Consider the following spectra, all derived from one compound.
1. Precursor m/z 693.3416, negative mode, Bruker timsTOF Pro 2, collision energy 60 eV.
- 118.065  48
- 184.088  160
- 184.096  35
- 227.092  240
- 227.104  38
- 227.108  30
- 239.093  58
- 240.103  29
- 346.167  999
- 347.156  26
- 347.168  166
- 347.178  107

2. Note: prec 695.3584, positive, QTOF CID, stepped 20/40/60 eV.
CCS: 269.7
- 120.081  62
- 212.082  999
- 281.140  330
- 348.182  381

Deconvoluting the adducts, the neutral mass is 347.1744 from 693.3416 as [2M-H]-; 347.1756 from 695.3584 as [2M+H]+.
- Determine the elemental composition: C20H21N5O
- Fragment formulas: from the [2M-H]- precursor, 346.167 C20H20N5O-; 239.093 C13H11N4O-; 227.092 C12H11N4O-; 184.088 C11H10N3-; 118.065 C8H8N-
- Structure, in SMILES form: O=C(c1ccc(-c2nc(C3CC3)n[nH]2)cc1)N1CCCC1c1ccc[nH]1
